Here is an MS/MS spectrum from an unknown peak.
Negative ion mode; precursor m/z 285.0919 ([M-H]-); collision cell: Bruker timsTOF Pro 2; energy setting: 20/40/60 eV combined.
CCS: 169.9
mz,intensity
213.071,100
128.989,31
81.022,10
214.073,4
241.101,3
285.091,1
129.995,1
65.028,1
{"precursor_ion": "C12H17N2O4S-", "neutral_losses": "CO2 (carbon dioxide) to 241.101", "formula": "C12H18N2O4S", "rdbe": "5", "smiles": "CCn1cc(S(=O)(=O)N(C)CC2CC2)cc1C(=O)O", "name": "4-[(cyclopropylmethyl)(methyl)sulfamoyl]-1-ethyl-1H-pyrrole-2-carboxylic acid"}
